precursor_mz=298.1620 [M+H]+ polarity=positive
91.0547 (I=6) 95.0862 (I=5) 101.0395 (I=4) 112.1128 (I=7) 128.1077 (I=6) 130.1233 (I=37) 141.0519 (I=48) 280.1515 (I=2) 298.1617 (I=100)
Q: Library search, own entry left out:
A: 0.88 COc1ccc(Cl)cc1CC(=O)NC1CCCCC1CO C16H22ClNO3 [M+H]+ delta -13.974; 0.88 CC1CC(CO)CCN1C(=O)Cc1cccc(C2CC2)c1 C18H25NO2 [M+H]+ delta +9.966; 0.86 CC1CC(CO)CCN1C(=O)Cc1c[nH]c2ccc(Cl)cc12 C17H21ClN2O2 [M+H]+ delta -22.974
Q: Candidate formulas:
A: C16H21F2NO2 (+2.3 ppm), C16H24FNOS (-5.2 ppm), C19H20FNO (+6.2 ppm); 20 CHNOPSFCl formulas within 10 ppm
Q: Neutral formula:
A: C16H21F2NO2
Q: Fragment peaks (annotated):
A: 141.0519 C8H7F2+; 130.1233 C7H16NO+; 112.1128 C7H14N+
Q: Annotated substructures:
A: amide; alcohol; benzene ring; piperidine
Q: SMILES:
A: CC1CC(CO)CCN1C(=O)Cc1cccc(C(F)F)c1
Q: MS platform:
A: Bruker timsTOF Pro 2
Q: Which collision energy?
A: 20/40/60 eV combined
Q: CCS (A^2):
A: 171.4
